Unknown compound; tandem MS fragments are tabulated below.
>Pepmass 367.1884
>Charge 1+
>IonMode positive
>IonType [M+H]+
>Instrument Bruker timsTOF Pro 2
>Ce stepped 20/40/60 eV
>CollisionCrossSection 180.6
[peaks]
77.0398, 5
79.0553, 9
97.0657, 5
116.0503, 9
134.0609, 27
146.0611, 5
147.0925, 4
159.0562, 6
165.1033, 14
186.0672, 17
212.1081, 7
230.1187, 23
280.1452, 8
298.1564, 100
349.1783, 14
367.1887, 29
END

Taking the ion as [M+H]+, the neutral mass is 367.1884 - 1.0073 = 366.1811 Da.
formula_candidates=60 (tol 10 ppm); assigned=C19H22N6O2; error=+1.9 ppm; rdbe=12
Interpretation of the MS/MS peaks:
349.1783 C19H21N6O+, loss of water (H2O)
298.1564 C17H20N3O2+, loss of C2H3N3
230.1187 C14H16NO2+, loss of C5H7N5
186.0672 C10H8N3O+, loss of C9H15N3O
165.1033 C9H13N2O+, loss of C10H10N4O
134.0609 C8H8NO+, loss of C11H15N5O
116.0503 C8H6N+, loss of C11H17N5O2
Here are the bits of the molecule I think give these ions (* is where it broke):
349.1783 *C1CC(Cn2cccn2)CC1NC(=O)c1ccccc1Cn1cncn1
298.1564 *Cc1ccccc1C(=O)NC1CC(Cn2cccn2)CC1O
230.1187 *Cc1ccccc1C(=O)NC1CC(C*)CC1O
186.0672 *C(=O)c1ccccc1Cn1cncn1
The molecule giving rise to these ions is O=C(NC1CC(Cn2cccn2)CC1O)c1ccccc1Cn1cncn1 (C19H22N6O2).
